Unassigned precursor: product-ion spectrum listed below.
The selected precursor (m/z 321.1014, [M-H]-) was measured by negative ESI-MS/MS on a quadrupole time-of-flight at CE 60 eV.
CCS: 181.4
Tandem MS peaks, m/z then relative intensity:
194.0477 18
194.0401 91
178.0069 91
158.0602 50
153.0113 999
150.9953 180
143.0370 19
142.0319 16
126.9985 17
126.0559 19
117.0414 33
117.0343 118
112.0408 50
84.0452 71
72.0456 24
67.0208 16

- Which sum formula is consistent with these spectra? C16H19ClN2O3
- Substructures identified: amide; benzene ring; furan; aryl chloride
- Connectivity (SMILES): CNC(=O)CCCC(=O)NC(C)c1cc2cc(Cl)ccc2o1
